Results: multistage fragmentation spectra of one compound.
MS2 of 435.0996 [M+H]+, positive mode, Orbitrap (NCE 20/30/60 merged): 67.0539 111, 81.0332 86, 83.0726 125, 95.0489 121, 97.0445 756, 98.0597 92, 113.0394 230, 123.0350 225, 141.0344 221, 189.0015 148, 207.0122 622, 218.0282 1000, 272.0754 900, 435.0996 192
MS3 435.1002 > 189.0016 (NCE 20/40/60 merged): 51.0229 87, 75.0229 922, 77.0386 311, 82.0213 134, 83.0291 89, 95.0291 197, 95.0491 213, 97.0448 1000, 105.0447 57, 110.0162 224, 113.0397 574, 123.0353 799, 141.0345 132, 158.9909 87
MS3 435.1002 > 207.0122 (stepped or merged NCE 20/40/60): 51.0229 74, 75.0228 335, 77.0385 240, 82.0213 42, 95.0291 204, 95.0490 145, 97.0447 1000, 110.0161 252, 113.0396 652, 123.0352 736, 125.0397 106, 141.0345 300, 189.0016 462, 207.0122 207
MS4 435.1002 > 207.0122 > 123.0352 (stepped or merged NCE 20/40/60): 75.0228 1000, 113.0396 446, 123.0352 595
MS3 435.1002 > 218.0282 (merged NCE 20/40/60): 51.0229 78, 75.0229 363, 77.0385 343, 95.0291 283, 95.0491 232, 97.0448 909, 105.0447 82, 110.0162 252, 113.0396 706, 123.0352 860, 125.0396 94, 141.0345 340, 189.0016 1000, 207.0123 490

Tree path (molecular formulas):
C18H19F4N2O4S+ -(C11H13F3N2O)-> C7H6FO3S+
C18H19F4N2O4S+ -(C10H10F3NO)-> C8H9FNO3S+
Formula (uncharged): C18H18F4N2O4S
Compound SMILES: FC(F)(F)c1cccc(OCC2CCN(S(=O)(=O)c3cc(F)ccc3OC)C2)n1
